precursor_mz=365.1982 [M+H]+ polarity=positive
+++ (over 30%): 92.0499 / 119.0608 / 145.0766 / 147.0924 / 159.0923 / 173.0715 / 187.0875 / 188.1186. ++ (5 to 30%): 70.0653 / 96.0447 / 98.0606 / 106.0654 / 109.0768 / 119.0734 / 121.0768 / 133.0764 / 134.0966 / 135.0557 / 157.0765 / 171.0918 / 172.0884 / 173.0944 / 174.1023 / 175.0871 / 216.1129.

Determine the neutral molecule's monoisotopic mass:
364.1899
Neutral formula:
C21H24N4O2
Precursor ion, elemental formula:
C21H25N4O2+
For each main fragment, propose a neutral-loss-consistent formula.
188.1186 C11H14N3+; 187.0875 C11H11N2O+; 173.0715 C10H9N2O+; 159.0923 C10H11N2+; 147.0924 C9H11N2+; 145.0766 C9H9N2+; 119.0608 C7H7N2+; 92.0499 C6H6N+
Report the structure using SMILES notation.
CCc1ccccc1NC(=O)CN(C)Cc1cc(=O)n2cc(C)ccc2n1
Instrument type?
Bruker timsTOF Pro 2
Collision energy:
60 eV
CCS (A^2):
193.3
